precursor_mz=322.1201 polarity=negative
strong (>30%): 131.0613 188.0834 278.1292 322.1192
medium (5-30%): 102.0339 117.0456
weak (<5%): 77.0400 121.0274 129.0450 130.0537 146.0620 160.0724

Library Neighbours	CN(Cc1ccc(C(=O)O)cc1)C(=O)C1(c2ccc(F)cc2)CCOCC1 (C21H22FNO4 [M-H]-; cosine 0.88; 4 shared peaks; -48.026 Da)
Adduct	[M-H]-
Neutral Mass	323.1270
Candidate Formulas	C18H17N3O3 (+1.2 ppm), C15H21ClF3NO (+3.1 ppm), C10H21N5O5S (+3.2 ppm), C12H19F2N3O5 (-5.9 ppm), C11H22N3O6P (+8.5 ppm); 42 CHNOPSFCl formulas within 10 ppm
Formula	C18H17N3O3
Smiles	CN(Cc1ccc(C(=O)O)cc1)C(=O)Cn1ncc2ccccc21
Instrument	Bruker timsTOF Pro 2
Collision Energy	20/40/60 eV combined
Ccs	185.9
